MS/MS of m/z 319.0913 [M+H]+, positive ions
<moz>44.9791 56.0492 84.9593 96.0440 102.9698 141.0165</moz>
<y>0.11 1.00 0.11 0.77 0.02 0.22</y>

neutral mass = 318.0838
formula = C16H15FN2O2S
fragments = 141.0165 C7H6FS+; 96.0440 C5H6NO+; 56.0492 C3H6N+
groups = amide; thioether; benzene ring; pyridine; aryl fluoride
smiles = O=C(CSc1ccc(F)cc1)N1CC(Oc2ccncc2)C1
name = 2-[(4-fluorophenyl)sulfanyl]-1-[3-(pyridin-4-yloxy)azetidin-1-yl]ethan-1-one
instrument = Orbitrap ID-X
collision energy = NCE 60%
